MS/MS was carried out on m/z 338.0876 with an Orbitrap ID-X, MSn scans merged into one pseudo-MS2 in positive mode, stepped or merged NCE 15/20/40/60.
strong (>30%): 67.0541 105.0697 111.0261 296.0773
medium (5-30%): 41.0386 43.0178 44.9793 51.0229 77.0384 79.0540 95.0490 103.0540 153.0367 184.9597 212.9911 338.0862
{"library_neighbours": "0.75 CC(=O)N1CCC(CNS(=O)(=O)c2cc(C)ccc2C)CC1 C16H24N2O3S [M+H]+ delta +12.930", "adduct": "[M+H]+", "formula": "C16H19NO3S2", "diagnostic_ions": "77.0384 = phenyl", "smiles": "CC(=O)c1ccc(CCNS(=O)(=O)CCc2ccccc2)s1"}
